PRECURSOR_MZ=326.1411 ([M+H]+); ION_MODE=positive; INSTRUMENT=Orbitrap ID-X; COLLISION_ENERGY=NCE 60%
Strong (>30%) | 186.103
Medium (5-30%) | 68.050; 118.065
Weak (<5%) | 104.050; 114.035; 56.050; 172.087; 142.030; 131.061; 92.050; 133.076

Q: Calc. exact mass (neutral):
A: 325.1339
Q: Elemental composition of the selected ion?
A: C17H17FN5O+
Q: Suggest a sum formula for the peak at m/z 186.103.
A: C11H12N3+
Q: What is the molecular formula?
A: C17H16FN5O
Q: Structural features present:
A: amide, benzene ring, pyridine, aryl fluoride
Q: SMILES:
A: Cn1c(CCNC(=O)c2ccc(F)cn2)nnc1-c1ccccc1
